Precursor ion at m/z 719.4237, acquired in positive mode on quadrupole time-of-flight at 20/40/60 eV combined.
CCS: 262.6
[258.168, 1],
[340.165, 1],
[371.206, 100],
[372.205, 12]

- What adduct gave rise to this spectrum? [2M+Na]+
- Proposed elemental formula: C18H28N4O3
- Major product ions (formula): 371.206 C18H28N4NaO3+
